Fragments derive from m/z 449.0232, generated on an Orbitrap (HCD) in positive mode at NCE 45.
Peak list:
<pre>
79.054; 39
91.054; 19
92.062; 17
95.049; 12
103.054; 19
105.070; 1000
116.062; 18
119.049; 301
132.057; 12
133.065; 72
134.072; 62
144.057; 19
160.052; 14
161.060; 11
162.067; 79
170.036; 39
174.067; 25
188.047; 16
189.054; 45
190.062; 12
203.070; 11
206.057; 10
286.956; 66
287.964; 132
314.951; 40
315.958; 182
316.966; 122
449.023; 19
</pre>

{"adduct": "[M+H]+", "neutral_mass": "448.0172", "fragments": "316.966 C11H10IO3+, 315.958 C11H9IO3+, 287.964 C10H9IO2+, 286.956 C10H8IO2+, 162.067 C10H10O2+, 133.065 C9H9O+, 119.049 C8H7O+, 105.070 C8H9+", "formula": "C20H17IO4", "smiles": "Cc1ccc(C(=O)COc2ccc3c(C)c(C)c(=O)oc3c2I)cc1", "name": "8-iodo-3,4-dimethyl-7-[2-(4-methylphenyl)-2-oxoethoxy]-2H-chromen-2-one"}
